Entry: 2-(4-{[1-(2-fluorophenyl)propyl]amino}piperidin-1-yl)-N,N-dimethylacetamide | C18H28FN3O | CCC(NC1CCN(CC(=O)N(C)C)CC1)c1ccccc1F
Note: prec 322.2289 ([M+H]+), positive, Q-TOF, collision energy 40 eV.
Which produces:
70.0657	3
96.0812	73
98.0968	3
109.0451	100
113.1079	4
115.0869	8
124.0763	8
137.0765	6
169.1342	9
